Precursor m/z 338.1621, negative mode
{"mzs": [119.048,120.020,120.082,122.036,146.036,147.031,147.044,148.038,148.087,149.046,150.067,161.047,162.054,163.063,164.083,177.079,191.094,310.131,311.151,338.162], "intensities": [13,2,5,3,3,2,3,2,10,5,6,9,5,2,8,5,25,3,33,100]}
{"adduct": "[M-H]-", "neutral_mass": "339.1695", "candidate_formulas": "C18H21N5O2 (-0.4 ppm), C13H22ClN9 (+2.1 ppm), C13H21F4N5O (+3.4 ppm); 29 CHNOPSFCl formulas within 10 ppm", "formula": "C18H21N5O2", "rdbe": "11", "groups": "amide; benzene ring; pyrimidine", "smiles": "CCN(CC(=O)Nc1c(C)cccc1C)c1ncnc2onc(C)c12", "instrument": "Bruker timsTOF Pro 2", "collision_energy": "20/40/60 eV combined", "ccs": "191.4"}
